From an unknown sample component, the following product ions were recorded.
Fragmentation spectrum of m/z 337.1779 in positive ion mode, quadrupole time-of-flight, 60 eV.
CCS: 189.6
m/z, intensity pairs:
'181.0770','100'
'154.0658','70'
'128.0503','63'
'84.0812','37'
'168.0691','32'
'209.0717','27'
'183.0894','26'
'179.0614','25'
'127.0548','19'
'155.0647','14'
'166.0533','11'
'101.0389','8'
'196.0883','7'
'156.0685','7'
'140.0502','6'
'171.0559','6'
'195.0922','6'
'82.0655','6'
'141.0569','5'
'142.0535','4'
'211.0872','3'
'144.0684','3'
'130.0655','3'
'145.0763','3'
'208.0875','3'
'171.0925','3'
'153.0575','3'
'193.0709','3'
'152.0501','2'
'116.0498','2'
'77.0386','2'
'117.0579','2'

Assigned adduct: [M+H]+. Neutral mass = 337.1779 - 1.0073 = 336.1706 Da.
The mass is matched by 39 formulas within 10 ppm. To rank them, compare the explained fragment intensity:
C18H20N6O +2.3 ppm, 92%
C10H24N8O3S +4.2 ppm, 76%
C15H21FN6O2 -1.1 ppm, 64%
Given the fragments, C18H20N6O is the most plausible formula (+2.3 ppm; RDBE 12).
Consistent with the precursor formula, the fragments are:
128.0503 C9H6N+, loss of C9H15N5O
84.0812 C5H10N+, loss of C13H11N5O
82.0655 C5H8N+, loss of C13H13N5O
Give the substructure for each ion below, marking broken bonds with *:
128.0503 *c1cccc2ncccc12
82.0655 *CC1CCCN1*
Our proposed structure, Cc1c(C(=O)N2CCCC2CN)nnn1-c1cccc2ncccc12, matches the formula C18H20N6O.
